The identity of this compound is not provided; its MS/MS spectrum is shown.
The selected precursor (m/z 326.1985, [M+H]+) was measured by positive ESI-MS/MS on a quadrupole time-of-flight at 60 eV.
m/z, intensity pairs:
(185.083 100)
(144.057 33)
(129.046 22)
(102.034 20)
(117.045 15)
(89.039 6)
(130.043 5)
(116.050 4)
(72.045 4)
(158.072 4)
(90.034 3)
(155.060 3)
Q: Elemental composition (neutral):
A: C18H23N5O
Q: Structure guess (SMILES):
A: C(#N)c1cccc(-c2nnc(C)n2C(C)C(=O)NC(C)(C)CC)c1
Q: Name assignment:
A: 2-[3-(3-cyanophenyl)-5-methyl-4H-1,2,4-triazol-4-yl]-N-(2-methylbutan-2-yl)propanamide
